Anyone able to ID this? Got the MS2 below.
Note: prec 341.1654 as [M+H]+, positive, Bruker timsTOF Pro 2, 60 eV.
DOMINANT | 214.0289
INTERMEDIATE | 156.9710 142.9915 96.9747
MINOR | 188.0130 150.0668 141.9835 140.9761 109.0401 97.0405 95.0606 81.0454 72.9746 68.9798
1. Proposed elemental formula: C15H24N4O3S
2. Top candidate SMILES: CC(C)CC1CCN(C(=O)c2cc3n(n2)CCN(C)S3(=O)=O)C1
